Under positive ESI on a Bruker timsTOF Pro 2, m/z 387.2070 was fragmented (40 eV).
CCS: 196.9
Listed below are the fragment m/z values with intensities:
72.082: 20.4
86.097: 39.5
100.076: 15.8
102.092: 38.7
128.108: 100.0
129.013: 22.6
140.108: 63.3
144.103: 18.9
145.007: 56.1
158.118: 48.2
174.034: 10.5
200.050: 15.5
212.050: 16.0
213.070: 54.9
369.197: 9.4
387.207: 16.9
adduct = [M+H]+
neutral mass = 386.1988
precursor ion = C17H31N4O4S+
fragments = 145.007 C4H5N2O2S+; 140.108 C8H14NO+; 128.108 C7H14NO+
formula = C17H30N4O4S
groups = alcohol, tertiary amine, sulfonamide, morpholine, pyrazole
smiles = Cc1cc(S(=O)(=O)NCC2(CO)COCC(C)N2C)n(C2CCCC2)n1
